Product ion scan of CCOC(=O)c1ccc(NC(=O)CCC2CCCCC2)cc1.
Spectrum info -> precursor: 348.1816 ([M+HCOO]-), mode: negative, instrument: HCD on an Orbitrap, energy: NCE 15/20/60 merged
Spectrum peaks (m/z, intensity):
44.998 <137> <CHO2->
92.050 <58> <C6H6N->
135.033 <69> <C7H5NO2->
164.072 <180> <C9H10NO2->
229.148 <55> <C15H19NO->
230.155 <95> <C15H20NO->
274.146 <122> <C16H20NO3->
302.176 <999> <C18H24NO3->
